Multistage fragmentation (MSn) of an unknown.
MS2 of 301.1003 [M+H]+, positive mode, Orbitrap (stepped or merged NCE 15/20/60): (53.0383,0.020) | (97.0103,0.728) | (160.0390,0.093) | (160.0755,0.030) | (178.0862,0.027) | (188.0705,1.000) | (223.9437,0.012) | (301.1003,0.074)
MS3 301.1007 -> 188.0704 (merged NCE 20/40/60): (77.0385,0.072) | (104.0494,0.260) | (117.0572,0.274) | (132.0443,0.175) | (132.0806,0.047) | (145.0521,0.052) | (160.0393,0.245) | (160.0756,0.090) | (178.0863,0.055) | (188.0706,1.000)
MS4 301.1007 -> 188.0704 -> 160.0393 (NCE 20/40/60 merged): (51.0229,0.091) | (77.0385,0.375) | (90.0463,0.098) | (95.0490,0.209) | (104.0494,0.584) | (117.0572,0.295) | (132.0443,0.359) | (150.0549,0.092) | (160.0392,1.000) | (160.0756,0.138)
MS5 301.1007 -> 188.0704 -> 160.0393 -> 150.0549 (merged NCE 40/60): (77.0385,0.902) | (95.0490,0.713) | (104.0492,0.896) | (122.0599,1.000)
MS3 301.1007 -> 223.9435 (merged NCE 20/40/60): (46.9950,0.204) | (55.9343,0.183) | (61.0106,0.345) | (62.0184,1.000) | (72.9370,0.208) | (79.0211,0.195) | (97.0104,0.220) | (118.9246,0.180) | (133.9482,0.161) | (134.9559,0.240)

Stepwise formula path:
C16H17N2O2S+ -(C5H7NS)-> C11H10NO2+ -(C2H4)-> C9H6NO2+
Q: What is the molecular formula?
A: C16H16N2O2S
Q: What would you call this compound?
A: 1-ETHYL-2-OXO-N-[(THIOPHEN-2-YL)METHYL]-2,3-DIHYDRO-1H-INDOLE-5-CARBOXAMIDE
Q: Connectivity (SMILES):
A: CCN1C(=O)Cc2cc(C(=O)NCc3cccs3)ccc21
